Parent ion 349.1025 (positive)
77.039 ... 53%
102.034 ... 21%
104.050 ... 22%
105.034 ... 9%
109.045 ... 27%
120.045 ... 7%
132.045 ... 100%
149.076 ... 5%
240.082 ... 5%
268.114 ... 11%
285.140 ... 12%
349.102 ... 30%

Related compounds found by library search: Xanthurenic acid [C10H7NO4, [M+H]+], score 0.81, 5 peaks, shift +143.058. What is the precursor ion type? [M+H]+. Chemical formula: C17H17FN2O3S. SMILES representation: O=S(=O)(Cc1noc2ccccc12)NCCCc1cccc(F)c1. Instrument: Bruker timsTOF Pro 2. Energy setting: stepped 20/40/60 eV. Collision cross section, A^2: 173.6.
